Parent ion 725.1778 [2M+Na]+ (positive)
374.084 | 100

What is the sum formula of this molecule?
C17H18FNO4S
What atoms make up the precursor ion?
C34H36F2N2NaO8S2+
MS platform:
Bruker timsTOF Pro 2
Energy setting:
20 eV
Collision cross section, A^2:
261.8
